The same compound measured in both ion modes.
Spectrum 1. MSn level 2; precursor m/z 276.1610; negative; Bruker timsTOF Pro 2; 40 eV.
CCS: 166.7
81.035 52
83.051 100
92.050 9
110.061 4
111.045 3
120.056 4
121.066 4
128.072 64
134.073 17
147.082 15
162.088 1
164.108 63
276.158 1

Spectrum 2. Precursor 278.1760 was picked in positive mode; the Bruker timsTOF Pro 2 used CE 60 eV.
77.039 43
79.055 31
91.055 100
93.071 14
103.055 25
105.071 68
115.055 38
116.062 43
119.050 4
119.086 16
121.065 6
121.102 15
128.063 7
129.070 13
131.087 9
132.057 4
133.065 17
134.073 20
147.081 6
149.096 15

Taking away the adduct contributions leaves 277.1683 from 276.1610 as [M-H]-, 277.1687 from 278.1760 as [M+H]+.
Suggest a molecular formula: C16H23NO3. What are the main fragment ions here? from the [M-H]- precursor, 164.108 C10H14NO-; 134.073 C9H10O-; 128.072 C6H10NO2-; 83.051 C5H7O-; 81.035 C5H5O-. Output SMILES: N(CCc1cc(C)c(O)c(C)c1)C(=O)C1(O)CCCC1. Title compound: 1-hydroxy-N-[2-(4-hydroxy-3,5-dimethylphenyl)ethyl]cyclopentane-1-carboxamide.
